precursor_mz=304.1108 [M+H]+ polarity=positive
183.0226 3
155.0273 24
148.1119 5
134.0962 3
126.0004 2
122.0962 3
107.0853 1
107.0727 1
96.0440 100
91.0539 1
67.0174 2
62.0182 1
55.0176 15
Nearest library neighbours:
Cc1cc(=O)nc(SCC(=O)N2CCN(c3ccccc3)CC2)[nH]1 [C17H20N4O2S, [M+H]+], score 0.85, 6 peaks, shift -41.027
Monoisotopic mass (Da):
303.1041
Formulas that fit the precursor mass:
C14H19ClFNO3 (-0.7 ppm), C12H15F2N3O4 (+1.5 ppm), C15H17N3O2S (-2.1 ppm), C17H18ClNO2 (+3.0 ppm), C23H13N (-4.2 ppm); 21 CHNOPSFCl formulas within 5 ppm
Formula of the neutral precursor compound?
C15H17N3O2S
Precursor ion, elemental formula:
C15H18N3O2S+
Which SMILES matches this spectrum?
C1CC(NC(=O)c2cccs2)CCC1Oc1cnccn1
Instrument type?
Orbitrap ID-X
Which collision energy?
60% (normalized)
